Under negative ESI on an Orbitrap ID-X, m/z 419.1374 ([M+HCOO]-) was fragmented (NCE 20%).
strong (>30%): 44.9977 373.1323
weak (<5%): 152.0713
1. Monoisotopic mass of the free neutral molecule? 374.1397
2. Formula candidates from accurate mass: C20H23ClN2O3 (-1.4 ppm), C13H22F4N4O2S (-2.0 ppm), C16H24F2N4S2 (-4.9 ppm); 54 CHNOPSFCl formulas within 5 ppm
3. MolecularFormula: C20H23ClN2O3
4. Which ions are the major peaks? 373.1323 C20H22ClN2O3-
5. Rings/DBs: 10
6. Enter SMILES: CC(C(=O)NC1CCc2cc(Cl)ccc21)N1C(=O)C2CCCCC2C1=O
